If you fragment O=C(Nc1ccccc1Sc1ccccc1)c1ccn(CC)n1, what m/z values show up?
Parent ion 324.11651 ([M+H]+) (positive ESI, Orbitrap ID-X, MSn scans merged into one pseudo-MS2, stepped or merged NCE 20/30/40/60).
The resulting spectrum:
| m/e | int | label |
| --- | --- | --- |
| 40.01818 | 8 |  |
| 67.01775 | 5 |  |
| 95.02388 | 71 | C4H3N2O+ |
| 123.05514 | 100 | C6H7N2O+ |
| 324.11674 | 5 | C18H18N3OS+ |
